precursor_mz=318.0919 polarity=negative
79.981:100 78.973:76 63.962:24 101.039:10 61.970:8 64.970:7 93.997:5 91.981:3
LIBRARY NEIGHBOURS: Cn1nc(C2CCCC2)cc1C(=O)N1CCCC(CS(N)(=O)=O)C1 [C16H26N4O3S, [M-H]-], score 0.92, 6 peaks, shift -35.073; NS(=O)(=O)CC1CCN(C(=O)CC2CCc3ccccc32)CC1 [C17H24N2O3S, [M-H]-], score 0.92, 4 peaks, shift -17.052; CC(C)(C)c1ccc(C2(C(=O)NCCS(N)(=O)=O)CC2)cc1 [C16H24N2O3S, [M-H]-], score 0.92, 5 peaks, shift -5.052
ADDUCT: [M-H]-
CANDIDATE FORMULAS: C15H17N3O3S (+0.4 ppm), C8H23ClN5O2PS (-2.1 ppm), C13H14FN7S (-7.4 ppm), C9H17ClF3N5O2 (-9.7 ppm); 60 CHNOPSFCl formulas within 10 ppm
FORMULA: C15H17N3O3S
FRAGMENTS: 93.997 CH4NO2S-; 79.981 H2NO2S-; 78.973 HNO2S-; 64.970 HO2S-; 63.962 O2S-; 61.970 NOS-
SMILES: NS(=O)(=O)CC1CCN(C(=O)c2cncc3ccccc23)C1
INSTRUMENT: Bruker timsTOF Pro 2
COLLISION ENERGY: 60 eV
CCS: 175.0
